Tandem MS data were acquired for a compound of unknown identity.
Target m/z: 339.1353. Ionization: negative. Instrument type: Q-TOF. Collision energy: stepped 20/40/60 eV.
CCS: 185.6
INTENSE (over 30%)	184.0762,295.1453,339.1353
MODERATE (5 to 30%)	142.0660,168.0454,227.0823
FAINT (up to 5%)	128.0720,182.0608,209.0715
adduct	[M-H]-
neutral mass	340.1423
neutral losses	CO2 (carbon dioxide) to 295.1453
formula	C19H20N2O4
smiles	Cc1[nH]c(=O)c(C(=O)N2CCCC(C(=O)O)C2)cc1-c1ccccc1
name	1-(6-methyl-2-oxo-5-phenyl-1,2-dihydropyridine-3-carbonyl)piperidine-3-carboxylic acid
